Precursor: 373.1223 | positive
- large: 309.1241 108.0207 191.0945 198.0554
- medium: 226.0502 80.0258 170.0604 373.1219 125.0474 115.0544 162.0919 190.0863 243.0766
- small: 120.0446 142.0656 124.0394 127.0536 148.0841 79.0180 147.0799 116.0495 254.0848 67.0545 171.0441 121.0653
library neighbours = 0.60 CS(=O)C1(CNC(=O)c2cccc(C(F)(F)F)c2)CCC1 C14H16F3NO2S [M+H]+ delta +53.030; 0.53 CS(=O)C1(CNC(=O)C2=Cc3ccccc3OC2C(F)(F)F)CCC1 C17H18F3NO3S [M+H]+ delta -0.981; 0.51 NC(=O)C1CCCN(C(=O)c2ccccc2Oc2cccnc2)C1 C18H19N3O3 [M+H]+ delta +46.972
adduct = [M+H]+
neutral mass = 372.1144
formula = C19H20N2O4S
fragments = 309.1241 C18H17N2O3+; 226.0502 C13H8NO3+; 198.0554 C12H8NO2+; 191.0945 C11H13NO2+; 170.0604 C11H8NO+; 125.0474 C6H7NO2+; 108.0207 C6H4O2+; 80.0258 C5H4O+
groups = amide, nitrile, benzene ring, furan
smiles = CS(=O)C1(CNC(=O)c2ccc(COc3ccccc3C#N)o2)CCC1
instrument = Bruker timsTOF Pro 2
collision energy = 20/40/60 eV combined
ccs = 182.8
